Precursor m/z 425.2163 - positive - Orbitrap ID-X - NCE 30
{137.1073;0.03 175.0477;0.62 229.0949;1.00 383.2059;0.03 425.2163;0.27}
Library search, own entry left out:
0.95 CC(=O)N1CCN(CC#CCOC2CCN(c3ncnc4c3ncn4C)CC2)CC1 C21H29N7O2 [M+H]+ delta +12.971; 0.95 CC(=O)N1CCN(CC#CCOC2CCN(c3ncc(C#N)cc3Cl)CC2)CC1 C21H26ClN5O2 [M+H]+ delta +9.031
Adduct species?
[M+H]+
Q: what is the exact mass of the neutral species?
424.2086
Based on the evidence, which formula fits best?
C21H27F3N4O2
Parent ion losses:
C2H2O (ketene) to 383.2059
Suggested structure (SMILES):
C1CN(c2cccc(C(F)(F)F)n2)CCC1OCC#CCN1CCN(C(C)=O)CC1
